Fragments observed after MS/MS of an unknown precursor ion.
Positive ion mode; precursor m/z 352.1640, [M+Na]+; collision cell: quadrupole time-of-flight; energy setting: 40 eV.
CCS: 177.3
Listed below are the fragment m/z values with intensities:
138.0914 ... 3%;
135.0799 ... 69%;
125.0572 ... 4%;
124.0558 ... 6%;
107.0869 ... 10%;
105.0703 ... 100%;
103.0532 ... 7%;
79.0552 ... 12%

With [M+Na]+ as the ion type, we get M = 352.1640 - 22.9892 = 329.1748.
36 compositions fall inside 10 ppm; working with C18H23N3O3 (+2.5 ppm; RDBE 9).
Product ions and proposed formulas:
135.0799 C9H11O+, loss of C9H12N3NaO2
107.0869 C8H11+, loss of C10H12N3NaO3
105.0703 C8H9+, loss of C10H14N3NaO3
103.0532 C8H7+, loss of C10H16N3NaO3
79.0552 C6H7+, loss of C12H16N3NaO3
Compound: CCC(=O)N1CCC(c2nc(Cc3cc(C)ccc3OC)no2)C1; Formula: C18H23N3O3
